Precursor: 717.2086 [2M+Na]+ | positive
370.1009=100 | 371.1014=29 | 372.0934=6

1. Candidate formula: C17H18FN3O2S
2. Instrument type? Bruker timsTOF Pro 2
3. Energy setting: 40 eV
4. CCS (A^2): 262.0
